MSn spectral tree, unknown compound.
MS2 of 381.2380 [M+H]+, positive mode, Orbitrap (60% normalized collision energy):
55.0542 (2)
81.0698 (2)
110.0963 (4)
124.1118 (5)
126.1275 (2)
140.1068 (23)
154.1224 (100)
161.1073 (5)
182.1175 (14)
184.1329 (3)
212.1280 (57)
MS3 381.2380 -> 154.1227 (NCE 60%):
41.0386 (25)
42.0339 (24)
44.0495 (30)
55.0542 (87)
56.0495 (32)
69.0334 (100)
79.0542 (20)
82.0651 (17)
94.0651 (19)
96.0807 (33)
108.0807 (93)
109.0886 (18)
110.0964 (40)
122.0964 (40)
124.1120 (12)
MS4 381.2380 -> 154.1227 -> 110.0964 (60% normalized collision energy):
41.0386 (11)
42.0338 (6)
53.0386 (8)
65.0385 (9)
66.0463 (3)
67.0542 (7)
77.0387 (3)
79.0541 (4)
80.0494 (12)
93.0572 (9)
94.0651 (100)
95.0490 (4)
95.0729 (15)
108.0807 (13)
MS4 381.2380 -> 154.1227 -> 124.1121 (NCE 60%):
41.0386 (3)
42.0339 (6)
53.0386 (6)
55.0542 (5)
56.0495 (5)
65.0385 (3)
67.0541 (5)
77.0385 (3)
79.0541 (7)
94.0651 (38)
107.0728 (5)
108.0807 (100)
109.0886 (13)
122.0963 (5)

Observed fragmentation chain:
C20H33N2O5+ -(C11H17NO4)-> C9H16NO+ -(C2H4O)-> C7H12N+
C20H33N2O5+ -(C11H17NO4)-> C9H16NO+ -(CH2O)-> C8H14N+
Best-fit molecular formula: C20H32N2O5. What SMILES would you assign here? O1CC2C(C1)C(C)(C)CN2C(=O)COCC(=O)N1CC(C)(C)C2COCC21.
